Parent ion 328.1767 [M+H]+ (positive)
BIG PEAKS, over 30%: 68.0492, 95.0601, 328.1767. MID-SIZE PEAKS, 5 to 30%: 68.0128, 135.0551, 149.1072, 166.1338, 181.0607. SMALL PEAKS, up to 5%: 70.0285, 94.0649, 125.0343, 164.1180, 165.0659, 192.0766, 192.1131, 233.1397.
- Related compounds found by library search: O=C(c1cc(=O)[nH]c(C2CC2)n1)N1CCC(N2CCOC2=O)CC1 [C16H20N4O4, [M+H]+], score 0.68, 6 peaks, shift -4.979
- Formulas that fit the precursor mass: C17H21N5O2 (-0.3 ppm), C17H29NOS2 (+1.1 ppm), C16H25NO6 (+3.8 ppm); 14 CHNOPSFCl formulas within 5 ppm
- Anyone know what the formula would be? C17H21N5O2
- Fragmentation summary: 135.0551 C7H7N2O+; 95.0601 C5H7N2+; 68.0492 C4H6N+
- Compound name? 2-cyclopropyl-6-{3-[(1-methyl-1H-pyrazol-4-yl)methyl]pyrrolidine-1-carbonyl}-3,4-dihydropyrimidin-4-one
- Structure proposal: Cn1cc(CC2CCN(C(=O)c3cc(=O)[nH]c(C4CC4)n3)C2)cn1
- MS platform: Orbitrap ID-X
- CE: stepped or merged NCE 20/45/60
